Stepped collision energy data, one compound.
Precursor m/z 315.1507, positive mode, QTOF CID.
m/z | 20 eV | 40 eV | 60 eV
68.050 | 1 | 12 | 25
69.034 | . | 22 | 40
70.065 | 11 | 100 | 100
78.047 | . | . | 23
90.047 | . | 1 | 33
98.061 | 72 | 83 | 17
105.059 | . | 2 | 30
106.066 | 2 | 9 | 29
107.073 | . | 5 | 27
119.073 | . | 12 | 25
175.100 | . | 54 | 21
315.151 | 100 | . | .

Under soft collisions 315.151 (C18H20FN2O2+) leads; under hard collisions 70.065 (C4H8N+) leads.
- Precursor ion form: [M+H]+
- Formula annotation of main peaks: 175.100 C11H13NO+, 119.073 C8H9N+, 107.073 C7H9N+, 106.066 C7H8N+, 98.061 C5H8NO+, 78.047 C6H6+, 70.065 C4H8N+, 69.034 C4H5O+
- Which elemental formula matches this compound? C18H19FN2O2
- Annotated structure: O=C(Nc1cccc(COc2cccc(F)c2)c1)C1CCNC1
